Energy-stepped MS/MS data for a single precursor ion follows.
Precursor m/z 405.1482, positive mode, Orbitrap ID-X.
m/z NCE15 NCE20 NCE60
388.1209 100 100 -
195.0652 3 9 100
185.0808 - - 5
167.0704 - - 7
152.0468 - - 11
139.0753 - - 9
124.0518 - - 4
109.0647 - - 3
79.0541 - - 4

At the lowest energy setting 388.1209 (C20H22NO5S+) is the base peak; at the highest, 195.0652 (C10H11O4+) is.
Q: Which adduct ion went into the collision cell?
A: [M+H]+
Q: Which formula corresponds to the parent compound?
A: C20H24N2O5S
Q: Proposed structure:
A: COc1cc(C(=O)Nc2sc3c(c2C(N)=O)CCCCC3)cc(OC)c1OC
